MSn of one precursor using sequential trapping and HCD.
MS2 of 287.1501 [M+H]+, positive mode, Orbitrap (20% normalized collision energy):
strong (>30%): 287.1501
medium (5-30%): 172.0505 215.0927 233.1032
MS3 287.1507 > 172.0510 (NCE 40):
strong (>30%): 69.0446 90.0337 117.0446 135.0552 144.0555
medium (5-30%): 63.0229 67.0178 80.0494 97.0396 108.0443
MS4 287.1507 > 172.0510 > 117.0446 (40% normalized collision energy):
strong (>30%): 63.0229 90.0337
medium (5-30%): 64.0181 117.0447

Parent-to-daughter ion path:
C15H19N4O2+ -(C6H13NO)-> C9H6N3O+ -(C2HNO)-> C7H5N2+
Suggest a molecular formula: C15H18N4O2. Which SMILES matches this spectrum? CC1CCOCCN1C(=O)c1ccnc(-n2cccn2)c1.
